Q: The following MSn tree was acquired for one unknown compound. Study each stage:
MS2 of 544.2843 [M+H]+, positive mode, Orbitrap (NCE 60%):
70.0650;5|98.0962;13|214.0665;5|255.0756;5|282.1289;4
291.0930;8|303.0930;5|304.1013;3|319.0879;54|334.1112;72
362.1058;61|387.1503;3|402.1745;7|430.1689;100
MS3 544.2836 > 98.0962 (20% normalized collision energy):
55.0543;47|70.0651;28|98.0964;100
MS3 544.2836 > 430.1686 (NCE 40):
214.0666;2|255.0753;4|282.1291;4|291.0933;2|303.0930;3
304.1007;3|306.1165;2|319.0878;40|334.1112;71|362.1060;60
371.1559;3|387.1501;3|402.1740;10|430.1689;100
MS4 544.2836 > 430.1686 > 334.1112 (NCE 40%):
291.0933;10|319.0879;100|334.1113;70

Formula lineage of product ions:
C27H36F2N7O3+ -(C21H24F2N6O3)-> C6H12N+
C27H36F2N7O3+ -(C6H14N2)-> C21H22F2N5O3+ -(C6H8O)-> C15H14F2N5O2+
formula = C27H35F2N7O3
class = Pyrimidodiazepines
smiles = COc1cc(C(=O)NC2CCN(C)CC2)ccc1Nc1ncc2c(n1)N(C1CCCC1)CC(F)(F)C(=O)N2C
